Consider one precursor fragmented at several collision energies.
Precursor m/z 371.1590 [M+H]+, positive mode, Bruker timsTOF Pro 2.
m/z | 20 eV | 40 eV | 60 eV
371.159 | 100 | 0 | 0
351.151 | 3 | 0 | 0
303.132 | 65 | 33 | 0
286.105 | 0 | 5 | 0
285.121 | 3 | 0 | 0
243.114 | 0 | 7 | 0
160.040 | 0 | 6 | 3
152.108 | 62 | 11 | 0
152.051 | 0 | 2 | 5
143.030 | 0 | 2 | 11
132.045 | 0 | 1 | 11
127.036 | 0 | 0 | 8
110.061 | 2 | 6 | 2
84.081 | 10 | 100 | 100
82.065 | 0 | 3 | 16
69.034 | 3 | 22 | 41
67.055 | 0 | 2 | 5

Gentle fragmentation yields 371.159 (C18H22F3N2O3+) as the main ion, while stronger fragmentation makes 84.081 (C5H10N+) the main ion.
Which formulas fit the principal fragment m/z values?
303.132 C14H18F3N2O2+; 143.030 C7H5F2O+; 84.081 C5H10N+; 82.065 C5H8N+; 69.034 C4H5O+
Q: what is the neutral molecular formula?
C18H21F3N2O3
Which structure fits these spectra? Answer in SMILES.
O=C(COc1ccccc1C(F)(F)F)NC1CCN(C(=O)C2CC2)CC1
Name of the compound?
N-(1-cyclopropanecarbonylpiperidin-4-yl)-2-[2-(trifluoromethyl)phenoxy]acetamide
